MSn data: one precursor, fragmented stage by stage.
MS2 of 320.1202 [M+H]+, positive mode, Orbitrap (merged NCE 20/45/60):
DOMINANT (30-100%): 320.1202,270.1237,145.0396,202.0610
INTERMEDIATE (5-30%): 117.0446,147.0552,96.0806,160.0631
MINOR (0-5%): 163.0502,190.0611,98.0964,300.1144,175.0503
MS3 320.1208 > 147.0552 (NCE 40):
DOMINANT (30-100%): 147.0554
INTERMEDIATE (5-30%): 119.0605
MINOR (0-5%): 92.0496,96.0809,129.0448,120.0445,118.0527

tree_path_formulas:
C16H16F2N3O2+ -(C8H9F2NO)-> C8H7N2O+
{"formula": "C16H15F2N3O2", "smiles": "O=C(c1cc2ccncc2c(=O)[nH]1)N1CCC2(CC1)CC2(F)F"}
